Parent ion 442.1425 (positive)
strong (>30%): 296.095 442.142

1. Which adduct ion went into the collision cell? [M+H]+
2. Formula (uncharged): C22H23N3O5S
3. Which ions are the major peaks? 296.095 C14H18NO4S+
4. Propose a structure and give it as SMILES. O=c1c2ccccc2ncn1CC1CCN(S(=O)(=O)c2ccc3c(c2)OCCO3)CC1
5. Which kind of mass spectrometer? Orbitrap ID-X
6. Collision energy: 20% (normalized)
